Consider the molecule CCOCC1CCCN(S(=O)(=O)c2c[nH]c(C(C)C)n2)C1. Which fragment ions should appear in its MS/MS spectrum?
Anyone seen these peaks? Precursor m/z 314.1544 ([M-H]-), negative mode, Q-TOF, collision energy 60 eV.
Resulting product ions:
64.0068 ... 4 <C3N2->
65.0153 ... 49 <C3HN2->
108.0700 ... 100 <C6H8N2->
109.0416 ... 95
124.0649 ... 40
CCS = 173.9
